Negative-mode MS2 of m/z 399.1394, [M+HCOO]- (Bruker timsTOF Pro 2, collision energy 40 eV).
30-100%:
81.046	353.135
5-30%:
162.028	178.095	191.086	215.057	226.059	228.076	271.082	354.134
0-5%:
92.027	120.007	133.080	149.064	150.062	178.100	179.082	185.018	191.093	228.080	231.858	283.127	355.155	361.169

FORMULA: C15H17F3N6O
GROUPS: amide; aniline nitrogen; piperidine; pyrazole; pyrimidine; trifluoromethyl
SMILES: FC(F)(F)c1ccnc(N2CCC(NC(=O)c3cnn(C)c3)CC2)n1
NAME: 1-methyl-N-{1-[4-(trifluoromethyl)pyrimidin-2-yl]piperidin-4-yl}-1H-pyrazole-4-carboxamide
